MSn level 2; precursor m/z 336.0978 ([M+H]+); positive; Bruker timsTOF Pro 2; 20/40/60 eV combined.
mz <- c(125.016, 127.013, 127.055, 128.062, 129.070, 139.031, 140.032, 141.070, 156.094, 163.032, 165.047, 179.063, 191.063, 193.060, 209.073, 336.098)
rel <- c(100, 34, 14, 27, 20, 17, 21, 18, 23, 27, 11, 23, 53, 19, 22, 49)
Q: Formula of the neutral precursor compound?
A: C15H17ClF3NO2
Q: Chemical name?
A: N-{[4-(2-chlorophenyl)oxan-4-yl]methyl}-3,3,3-trifluoropropanamide
Q: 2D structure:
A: O=C(CC(F)(F)F)NCC1(c2ccccc2Cl)CCOCC1
